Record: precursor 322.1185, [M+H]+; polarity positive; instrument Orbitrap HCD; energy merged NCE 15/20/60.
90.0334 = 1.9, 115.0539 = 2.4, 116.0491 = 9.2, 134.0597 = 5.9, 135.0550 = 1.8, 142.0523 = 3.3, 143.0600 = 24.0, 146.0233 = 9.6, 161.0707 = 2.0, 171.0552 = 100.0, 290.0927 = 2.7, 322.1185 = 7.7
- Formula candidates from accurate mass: C18H15N3O3 (-0.4 ppm), C9H17FN7O3P (-0.7 ppm), C8H21F2N5O2S2 (+2.3 ppm); 24 CHNOPSFCl formulas within 5 ppm
- Candidate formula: C18H15N3O3
- Canonical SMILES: COC(=O)c1ccccc1NC(=O)c1ccc(-n2cccn2)cc1
